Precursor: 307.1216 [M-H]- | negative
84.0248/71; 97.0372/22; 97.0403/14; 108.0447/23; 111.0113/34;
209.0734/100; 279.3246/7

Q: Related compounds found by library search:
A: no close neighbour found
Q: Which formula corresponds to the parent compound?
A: C14H17FN4O3
Q: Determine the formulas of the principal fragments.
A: 209.0734 C10H10FN2O2-, 108.0447 C6H6NO-, 97.0403 C4H5N2O-, 84.0248 C4H3FN-
Q: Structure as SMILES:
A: Cc1noc(CC2(O)CCCN(C(=O)c3cc(F)c[nH]3)C2)n1
Q: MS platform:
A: Bruker timsTOF Pro 2
Q: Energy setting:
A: 40 eV
Q: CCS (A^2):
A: 188.8
